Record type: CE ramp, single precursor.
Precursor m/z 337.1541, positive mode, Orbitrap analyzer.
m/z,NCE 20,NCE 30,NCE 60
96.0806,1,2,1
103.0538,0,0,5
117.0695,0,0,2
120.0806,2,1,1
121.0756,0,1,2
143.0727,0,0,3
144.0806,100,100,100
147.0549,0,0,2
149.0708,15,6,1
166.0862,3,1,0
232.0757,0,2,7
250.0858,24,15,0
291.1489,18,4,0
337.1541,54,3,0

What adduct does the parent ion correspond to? [M+H]+. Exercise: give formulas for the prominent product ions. 291.1489 C19H19N2O+; 144.0806 C10H10N+. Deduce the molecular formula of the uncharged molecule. C20H20N2O3. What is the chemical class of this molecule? Carboxylic acids and derivatives / Amino acids, peptides, and analogues. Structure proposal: Cc1cc2ccccc2n1CC(=O)NC(Cc1ccccc1)C(=O)O. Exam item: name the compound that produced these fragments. EiM08-12773.
